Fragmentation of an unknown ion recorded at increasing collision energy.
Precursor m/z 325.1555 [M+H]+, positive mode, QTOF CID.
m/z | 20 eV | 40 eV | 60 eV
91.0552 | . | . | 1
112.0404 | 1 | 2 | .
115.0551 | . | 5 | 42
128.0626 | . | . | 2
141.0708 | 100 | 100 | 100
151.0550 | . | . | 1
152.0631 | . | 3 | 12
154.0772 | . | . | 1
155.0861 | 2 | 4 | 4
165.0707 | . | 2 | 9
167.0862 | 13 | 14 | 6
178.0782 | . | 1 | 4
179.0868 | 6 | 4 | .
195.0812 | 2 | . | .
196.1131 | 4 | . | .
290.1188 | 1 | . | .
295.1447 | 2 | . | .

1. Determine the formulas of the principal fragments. 167.0862 C13H11+, 152.0631 C12H8+, 141.0708 C11H9+
2. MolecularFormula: C19H20N2O3
3. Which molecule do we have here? 1-{3-[(naphthalen-1-yl)methoxy]azetidine-1-carbonyl}cyclopropane-1-carboxamide
4. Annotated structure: NC(=O)C1(C(=O)N2CC(OCc3cccc4ccccc34)C2)CC1
